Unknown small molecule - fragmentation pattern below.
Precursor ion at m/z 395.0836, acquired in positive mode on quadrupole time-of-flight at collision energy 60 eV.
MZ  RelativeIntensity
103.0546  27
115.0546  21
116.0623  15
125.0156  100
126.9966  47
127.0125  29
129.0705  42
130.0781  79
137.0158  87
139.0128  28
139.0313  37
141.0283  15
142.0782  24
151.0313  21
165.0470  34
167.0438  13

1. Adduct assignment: [M+H]+
2. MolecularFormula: C18H19ClN2O4S
3. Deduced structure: C(=O)(OCC)c1csc(NC(=O)C2(c3ccc(Cl)cc3)CCOCC2)n1
